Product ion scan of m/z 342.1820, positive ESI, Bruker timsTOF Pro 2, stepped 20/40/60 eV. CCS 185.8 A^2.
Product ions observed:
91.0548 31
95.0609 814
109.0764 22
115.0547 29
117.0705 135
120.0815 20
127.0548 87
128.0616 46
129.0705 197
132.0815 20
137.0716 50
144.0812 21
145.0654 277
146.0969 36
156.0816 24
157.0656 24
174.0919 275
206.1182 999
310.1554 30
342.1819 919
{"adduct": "[M+H]+", "fragments": "206.1182 C12H16NO2+; 174.0919 C11H12NO+; 145.0654 C10H9O+; 137.0716 C7H9N2O+; 129.0705 C10H9+; 127.0548 C10H7+; 117.0705 C9H9+; 95.0609 C5H7N2+", "formula": "C19H23N3O3", "rdbe": "10", "groups": "ester, amide, methoxy, benzene ring, pyrrolidine, pyrazole", "smiles": "COC(=O)C1CN(C(=O)CCc2cnn(C)c2)CC1c1ccccc1", "name": "methyl 1-[3-(1-methyl-1H-pyrazol-4-yl)propanoyl]-4-phenylpyrrolidine-3-carboxylate"}
